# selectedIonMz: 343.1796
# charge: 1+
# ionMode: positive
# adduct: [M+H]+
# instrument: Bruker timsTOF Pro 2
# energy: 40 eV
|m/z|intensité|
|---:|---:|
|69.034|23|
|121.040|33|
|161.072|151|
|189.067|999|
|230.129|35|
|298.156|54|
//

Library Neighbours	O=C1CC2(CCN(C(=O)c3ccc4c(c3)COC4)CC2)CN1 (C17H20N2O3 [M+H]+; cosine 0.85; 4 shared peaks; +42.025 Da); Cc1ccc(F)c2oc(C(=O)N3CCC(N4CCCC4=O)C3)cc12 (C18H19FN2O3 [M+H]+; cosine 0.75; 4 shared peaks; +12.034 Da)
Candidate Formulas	C12H28Cl2N6O (+6.3 ppm), C22H27ClO (-7.9 ppm), C18H22N4O3 (+9.2 ppm); 46 CHNOPSFCl formulas within 10 ppm
Formula	C18H22N4O3
Precursor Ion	C18H23N4O3+
Smiles	NC(=O)C1C2CCCC2CN1C(=O)c1ccnc(NC(=O)C2CC2)c1
